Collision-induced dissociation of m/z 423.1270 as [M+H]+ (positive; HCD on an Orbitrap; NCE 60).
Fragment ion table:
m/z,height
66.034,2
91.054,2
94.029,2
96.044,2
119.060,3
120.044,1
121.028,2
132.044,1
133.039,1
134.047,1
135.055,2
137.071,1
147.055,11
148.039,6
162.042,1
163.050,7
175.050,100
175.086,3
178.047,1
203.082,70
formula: C19H17F3N4O4
smiles: O=C(NCCCn1nc(-c2ccco2)ccc1=O)Nc1ccc(OC(F)(F)F)cc1
